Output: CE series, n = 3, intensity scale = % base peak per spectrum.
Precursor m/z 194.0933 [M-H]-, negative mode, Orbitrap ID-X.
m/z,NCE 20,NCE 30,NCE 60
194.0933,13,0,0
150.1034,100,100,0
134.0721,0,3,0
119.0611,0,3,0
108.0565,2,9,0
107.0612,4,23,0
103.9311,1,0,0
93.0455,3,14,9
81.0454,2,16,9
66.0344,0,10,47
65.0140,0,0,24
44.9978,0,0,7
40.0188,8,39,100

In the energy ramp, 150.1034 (C8H12N3-) starts as the base peak and 40.0188 (C2H2N-) ends as it.
fragments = 150.1034 C8H12N3-, 107.0612 C6H7N2-, 93.0455 C5H5N2-, 81.0454 C4H5N2-, 66.0344 C4H4N-, 65.0140 C3HN2-, 40.0188 C2H2N-
formula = C9H13N3O2
smiles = CN1CCCC1c1cc(C(=O)O)n[nH]1
